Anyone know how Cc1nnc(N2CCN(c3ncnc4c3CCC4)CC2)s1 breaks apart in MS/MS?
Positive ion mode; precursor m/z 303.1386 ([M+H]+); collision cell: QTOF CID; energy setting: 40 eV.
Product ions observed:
162.1029 (int. 100), 168.0595 (int. 46), 188.1185 (int. 18), 142.0438 (int. 16), 135.0908 (int. 11), 303.1390 (int. 6), 230.1405 (int. 5), 119.0610 (int. 4),
107.0610 (int. 3), 160.0875 (int. 3), 99.0016 (int. 3), 148.0873 (int. 3), 149.0950 (int. 3), 100.0220 (int. 2), 172.0872 (int. 2), 146.0732 (int. 2)
Ion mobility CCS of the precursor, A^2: 167.3
